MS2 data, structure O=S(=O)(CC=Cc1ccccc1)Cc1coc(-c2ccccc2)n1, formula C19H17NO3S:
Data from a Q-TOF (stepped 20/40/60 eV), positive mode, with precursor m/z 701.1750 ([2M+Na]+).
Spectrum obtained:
362.083;100 | 117.070;17 | 298.121;2
CCS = 256.0
